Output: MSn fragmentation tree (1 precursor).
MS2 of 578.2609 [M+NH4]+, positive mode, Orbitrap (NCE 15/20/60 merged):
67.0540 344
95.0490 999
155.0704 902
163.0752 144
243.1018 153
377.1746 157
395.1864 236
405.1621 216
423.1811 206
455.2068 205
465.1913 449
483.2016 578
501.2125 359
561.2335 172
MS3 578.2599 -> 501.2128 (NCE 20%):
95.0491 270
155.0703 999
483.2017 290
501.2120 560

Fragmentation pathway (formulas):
C29H40NO11+ -(C2H7NO2)-> C27H33O9+
Predicted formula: C29H36O11. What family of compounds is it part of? Lipids and lipid-like molecules > Prenol lipids > Triterpenoids. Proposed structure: COC(=O)C(O)C1C(C)(C)C(OC(C)=O)C2(O)C(=O)C1(C)C1CCC3(C)C(c4ccoc4)OC(=O)CC3C13OC23.
